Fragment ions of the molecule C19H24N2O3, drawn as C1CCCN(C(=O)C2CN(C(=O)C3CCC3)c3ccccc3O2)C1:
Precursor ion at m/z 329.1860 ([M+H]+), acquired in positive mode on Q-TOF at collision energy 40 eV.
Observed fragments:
86.097	22.7
98.097	4.9
106.066	10.0
108.045	4.6
112.076	5.4
134.060	65.8
140.107	100.0
219.150	7.1
247.145	55.3
Collision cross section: 176.1
